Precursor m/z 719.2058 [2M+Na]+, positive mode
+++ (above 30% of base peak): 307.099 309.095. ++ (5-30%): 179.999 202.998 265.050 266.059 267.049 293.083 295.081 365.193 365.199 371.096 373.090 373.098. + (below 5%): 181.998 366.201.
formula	C15H22ClFN2O2S
smiles	CC(C)C(NC(=O)NCC(C)S(C)=O)c1ccc(Cl)cc1F
instrument	Bruker timsTOF Pro 2
collision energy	60 eV
ccs	258.5
